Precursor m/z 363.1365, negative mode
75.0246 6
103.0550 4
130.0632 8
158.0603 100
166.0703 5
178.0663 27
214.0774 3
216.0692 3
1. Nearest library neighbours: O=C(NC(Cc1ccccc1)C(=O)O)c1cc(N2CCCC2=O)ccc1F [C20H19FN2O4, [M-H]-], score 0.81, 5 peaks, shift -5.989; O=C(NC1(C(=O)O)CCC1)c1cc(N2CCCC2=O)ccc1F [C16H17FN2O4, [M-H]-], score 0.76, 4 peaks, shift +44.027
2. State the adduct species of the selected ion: [M-H]-
3. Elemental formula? C18H21FN2O5
4. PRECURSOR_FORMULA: C18H20FN2O5-
5. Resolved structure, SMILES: O1CCC(N(CC(=O)O)C(=O)c2cc(N3CCCC3=O)ccc2F)CC1
6. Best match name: 2-{1-[2-fluoro-5-(2-oxopyrrolidin-1-yl)phenyl]-N-(oxan-4-yl)formamido}acetic acid
7. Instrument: Bruker timsTOF Pro 2
8. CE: 60 eV
9. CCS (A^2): 195.0
